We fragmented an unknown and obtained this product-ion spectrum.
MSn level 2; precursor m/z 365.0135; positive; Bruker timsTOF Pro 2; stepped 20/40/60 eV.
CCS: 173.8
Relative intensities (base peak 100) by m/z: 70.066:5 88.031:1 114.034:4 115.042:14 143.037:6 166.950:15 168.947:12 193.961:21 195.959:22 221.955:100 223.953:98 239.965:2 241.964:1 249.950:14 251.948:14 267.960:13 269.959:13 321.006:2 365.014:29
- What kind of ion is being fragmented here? [M+H]+
- Composition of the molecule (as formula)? C15H13BrN2O4
- What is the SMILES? O=C(O)CN(C(=O)c1cc(=O)c2cc(Br)ccc2[nH]1)C1CC1
